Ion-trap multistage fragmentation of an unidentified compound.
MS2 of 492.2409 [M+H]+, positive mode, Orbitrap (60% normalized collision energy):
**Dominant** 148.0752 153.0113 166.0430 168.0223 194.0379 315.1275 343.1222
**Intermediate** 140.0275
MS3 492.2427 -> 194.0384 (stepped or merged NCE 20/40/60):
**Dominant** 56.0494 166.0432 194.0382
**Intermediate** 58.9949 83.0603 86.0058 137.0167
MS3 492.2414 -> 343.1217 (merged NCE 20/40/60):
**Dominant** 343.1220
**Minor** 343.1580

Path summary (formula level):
C27H34N5O2S+ -(C19H26N2O)-> C8H8N3OS+
C27H34N5O2S+ -(C10H15N)-> C17H19N4O2S+
Write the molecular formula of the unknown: C27H33N5O2S
Structure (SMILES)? COc1ccccc1N1CCN(c2cc(SCC(=O)NC(C)CCc3ccccc3)ncn2)CC1
What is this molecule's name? 2-({6-[4-(2-METHOXYPHENYL)PIPERAZIN-1-YL]PYRIMIDIN-4-YL}SULFANYL)-N-(4-PHENYLBUTAN-2-YL)ACETAMIDE
